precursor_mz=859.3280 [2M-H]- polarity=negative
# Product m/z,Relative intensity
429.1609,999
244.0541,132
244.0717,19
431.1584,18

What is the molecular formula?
C21H26N4O4S
Write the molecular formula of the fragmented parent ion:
C42H51N8O8S2-
MS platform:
Bruker timsTOF Pro 2
Which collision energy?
40 eV
CCS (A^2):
293.7
